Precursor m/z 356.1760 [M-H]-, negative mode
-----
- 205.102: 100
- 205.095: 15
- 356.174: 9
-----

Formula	C15H27N5O3S
Fragments	205.102 C8H17N2O2S-
Groups	sulfonamide; urea; piperidine; pyrazole
Smiles	Cc1c(CNC(=O)N2CCCCC2CCNS(C)(=O)=O)cnn1C
Instrument	Bruker timsTOF Pro 2
Collision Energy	20 eV
Ccs	202.0
